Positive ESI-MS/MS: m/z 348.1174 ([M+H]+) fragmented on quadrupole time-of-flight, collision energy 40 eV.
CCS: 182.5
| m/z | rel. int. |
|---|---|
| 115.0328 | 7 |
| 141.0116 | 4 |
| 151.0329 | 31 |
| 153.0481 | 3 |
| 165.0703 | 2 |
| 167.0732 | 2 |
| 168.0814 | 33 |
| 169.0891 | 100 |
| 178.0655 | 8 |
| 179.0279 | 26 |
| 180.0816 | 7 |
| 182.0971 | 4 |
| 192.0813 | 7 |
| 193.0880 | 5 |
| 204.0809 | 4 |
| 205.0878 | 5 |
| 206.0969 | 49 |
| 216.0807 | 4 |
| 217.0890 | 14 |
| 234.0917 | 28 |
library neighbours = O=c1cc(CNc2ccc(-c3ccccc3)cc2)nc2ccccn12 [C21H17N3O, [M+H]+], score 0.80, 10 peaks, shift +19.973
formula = C20H17N3OS
rdbe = 14
smiles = c1sc2nc(CNc3ccccc3-c3ccccc3)cc(=O)n2c1C
